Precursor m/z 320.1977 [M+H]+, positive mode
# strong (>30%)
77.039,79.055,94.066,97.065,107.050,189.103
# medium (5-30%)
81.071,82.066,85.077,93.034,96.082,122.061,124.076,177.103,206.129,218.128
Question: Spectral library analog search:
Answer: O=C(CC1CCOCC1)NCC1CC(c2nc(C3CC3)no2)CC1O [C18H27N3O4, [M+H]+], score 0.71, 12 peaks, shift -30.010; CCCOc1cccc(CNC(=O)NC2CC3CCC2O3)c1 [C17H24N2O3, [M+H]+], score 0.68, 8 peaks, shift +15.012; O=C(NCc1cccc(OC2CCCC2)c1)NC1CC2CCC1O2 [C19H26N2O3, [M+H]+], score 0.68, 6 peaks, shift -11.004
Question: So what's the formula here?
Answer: C17H25N3O3
Question: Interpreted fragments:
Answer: 189.103 C11H13N2O+, 122.061 C7H8NO+, 107.050 C7H7O+, 97.065 C6H9O+, 94.066 C6H8N+, 93.034 C6H5O+, 79.055 C6H7+, 77.039 C6H5+
Question: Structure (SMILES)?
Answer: C1C(c2nc(C3CC3)no2)CC(O)C1CNCC1=CCCOC1
Question: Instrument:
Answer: Bruker timsTOF Pro 2
Question: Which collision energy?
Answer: 40 eV
Question: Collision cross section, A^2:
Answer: 189.9
